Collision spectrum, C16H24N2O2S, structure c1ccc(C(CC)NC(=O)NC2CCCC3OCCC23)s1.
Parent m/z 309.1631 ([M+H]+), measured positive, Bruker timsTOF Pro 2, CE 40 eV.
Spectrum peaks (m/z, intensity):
**big peaks (over 30%)** 97.0110 [C5H5S+] / 125.0424 [C7H9S+]
**mid-size peaks (5 to 30%)** 79.0542 [C6H7+] / 81.0698 [C6H9+] / 91.0546 [C7H7+] / 107.0864 [C8H11+] / 125.0965 [C8H13O+]
**small peaks (up to 5%)** 124.1130 [C8H14N+] / 142.1242 [C8H16NO+]
CCS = 172.4
